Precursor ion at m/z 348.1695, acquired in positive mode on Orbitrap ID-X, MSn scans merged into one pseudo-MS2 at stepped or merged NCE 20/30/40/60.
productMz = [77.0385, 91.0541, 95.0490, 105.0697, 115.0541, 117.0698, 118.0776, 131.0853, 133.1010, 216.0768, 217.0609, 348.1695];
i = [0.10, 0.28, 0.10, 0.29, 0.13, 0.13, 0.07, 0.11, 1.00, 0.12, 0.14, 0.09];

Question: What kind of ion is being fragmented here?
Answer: [M+H]+
Question: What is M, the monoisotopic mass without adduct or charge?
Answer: 347.1634
Question: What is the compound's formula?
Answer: C21H21N3O2
Question: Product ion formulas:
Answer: 133.1010 C10H13+, 105.0697 C8H9+, 91.0541 C7H7+
Question: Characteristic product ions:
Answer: 91.0541 = benzyl/tropylium; 77.0385 = phenyl
Question: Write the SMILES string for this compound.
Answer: Cc1cc(C)cc(C(C)NC(=O)c2ccc(=O)n(-c3ccccc3)n2)c1
